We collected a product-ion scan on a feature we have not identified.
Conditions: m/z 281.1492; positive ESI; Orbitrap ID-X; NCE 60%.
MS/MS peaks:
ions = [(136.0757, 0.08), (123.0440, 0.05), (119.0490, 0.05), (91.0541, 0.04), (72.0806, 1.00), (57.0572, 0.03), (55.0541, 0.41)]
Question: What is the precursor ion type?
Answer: [M+H]+
Question: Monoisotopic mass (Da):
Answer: 280.1423
Question: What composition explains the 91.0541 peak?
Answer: C7H7+
Question: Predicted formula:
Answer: C14H20N2O4
Question: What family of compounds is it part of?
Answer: Carboxylic acids and derivatives / Amino acids, peptides, and analogues
Question: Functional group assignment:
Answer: carboxylic acid, amide, phenol, primary amine, benzene ring
Question: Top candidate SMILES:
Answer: CC(C)C(N)C(=O)NC(Cc1ccc(O)cc1)C(=O)O
Question: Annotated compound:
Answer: Val-Tyr
